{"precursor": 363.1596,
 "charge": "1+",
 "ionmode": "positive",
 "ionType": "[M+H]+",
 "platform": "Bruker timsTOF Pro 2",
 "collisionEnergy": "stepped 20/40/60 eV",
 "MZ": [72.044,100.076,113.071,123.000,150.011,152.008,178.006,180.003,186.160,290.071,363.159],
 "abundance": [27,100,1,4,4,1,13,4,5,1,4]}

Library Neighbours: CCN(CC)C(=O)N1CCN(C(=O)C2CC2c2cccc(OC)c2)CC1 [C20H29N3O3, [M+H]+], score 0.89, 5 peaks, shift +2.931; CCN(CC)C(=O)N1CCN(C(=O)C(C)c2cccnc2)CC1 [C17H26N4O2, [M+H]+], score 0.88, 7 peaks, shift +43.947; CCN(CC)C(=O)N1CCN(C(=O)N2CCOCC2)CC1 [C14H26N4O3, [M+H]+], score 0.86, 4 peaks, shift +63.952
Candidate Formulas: C24H18N4 (-2.3 ppm), C18H23ClN4O2 (+3.8 ppm), C24H23FS (+5.2 ppm); 85 CHNOPSFCl formulas within 10 ppm
Formula: C18H23ClN4O2
Precursor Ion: C18H24ClN4O2+
Fragments: 186.160 C9H20N3O+, 178.006 C9H5ClNO+, 150.011 C8H5ClN+, 100.076 C5H10NO+, 72.044 C3H6NO+
Smiles: CCN(CC)C(=O)N1CCN(C(=O)c2cc3cc(Cl)ccc3[nH]2)CC1
